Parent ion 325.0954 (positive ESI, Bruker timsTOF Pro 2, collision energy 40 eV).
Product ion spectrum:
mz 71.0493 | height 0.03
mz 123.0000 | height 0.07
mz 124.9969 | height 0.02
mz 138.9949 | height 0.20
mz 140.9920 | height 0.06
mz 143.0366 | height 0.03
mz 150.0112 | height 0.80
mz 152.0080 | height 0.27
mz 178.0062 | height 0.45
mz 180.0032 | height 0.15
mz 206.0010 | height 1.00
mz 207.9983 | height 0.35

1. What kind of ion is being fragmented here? [M+H]+
2. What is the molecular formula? C15H17ClN2O4
3. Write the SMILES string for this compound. COCC(O)CN(C)C(=O)c1ncoc1-c1ccccc1Cl
